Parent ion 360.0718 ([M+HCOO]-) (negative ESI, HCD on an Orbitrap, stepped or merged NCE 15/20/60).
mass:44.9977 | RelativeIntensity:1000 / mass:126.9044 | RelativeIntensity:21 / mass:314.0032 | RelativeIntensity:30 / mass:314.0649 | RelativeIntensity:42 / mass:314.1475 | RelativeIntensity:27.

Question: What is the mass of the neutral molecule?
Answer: 315.0729
Question: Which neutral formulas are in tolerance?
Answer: C10H14FN7S2 (-0.1 ppm), C15H8F3N5 (+1.3 ppm), C17H14FNO2S (+2.1 ppm), C9H19ClN3O5P (-4.7 ppm); 29 CHNOPSFCl formulas within 5 ppm
Question: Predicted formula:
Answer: C17H14FNO2S
Question: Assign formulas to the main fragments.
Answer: 314.0649 C17H13FNO2S-
Question: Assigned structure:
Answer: O=C(Cc1ccc(F)cc1)NCc1ccc(-c2cccs2)o1
